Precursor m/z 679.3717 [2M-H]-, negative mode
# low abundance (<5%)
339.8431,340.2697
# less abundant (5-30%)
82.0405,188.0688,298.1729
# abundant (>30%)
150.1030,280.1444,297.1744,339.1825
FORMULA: C19H24N4O2
SMILES: C(C)(=O)NC(CC(=O)Nc1ccnn1C1CCCC1)c1ccccc1
NAME: N-(1-cyclopentyl-1H-pyrazol-5-yl)-3-acetamido-3-phenylpropanamide
INSTRUMENT: Bruker timsTOF Pro 2
COLLISION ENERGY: 60 eV
CCS: 259.0
